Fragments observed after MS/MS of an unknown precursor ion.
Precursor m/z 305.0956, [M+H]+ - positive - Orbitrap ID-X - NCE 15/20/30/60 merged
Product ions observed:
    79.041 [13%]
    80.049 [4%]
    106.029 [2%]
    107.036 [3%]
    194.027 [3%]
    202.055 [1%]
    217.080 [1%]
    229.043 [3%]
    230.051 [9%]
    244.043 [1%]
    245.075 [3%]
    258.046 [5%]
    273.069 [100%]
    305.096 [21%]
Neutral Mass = 304.0882
Precursor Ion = C15H17N2O3S+
Fragments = 273.069 C14H13N2O2S+, 258.046 C13H10N2O2S+, 230.051 C12H10N2OS+, 80.049 C5H6N+, 79.041 C5H5N+
Neutral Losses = CH4O (methanol) to 273.069
Formula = C15H16N2O3S
Rdbe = 9
Groups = ester, amide, methoxy, pyridine, thiophene
Smiles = CCc1c(C)sc(NC(=O)c2ccncc2)c1C(=O)OC
